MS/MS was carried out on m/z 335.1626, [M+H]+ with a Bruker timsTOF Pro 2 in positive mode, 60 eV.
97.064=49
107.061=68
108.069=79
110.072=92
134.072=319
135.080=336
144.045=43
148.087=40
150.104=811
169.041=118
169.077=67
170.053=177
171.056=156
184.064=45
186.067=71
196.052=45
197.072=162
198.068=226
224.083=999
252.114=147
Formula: C18H18N6O
Precursor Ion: C18H19N6O+
Rdbe: 13
Smiles: Cn1cnnc1C1CCCN(c2ncnc3c2oc2ccccc23)C1
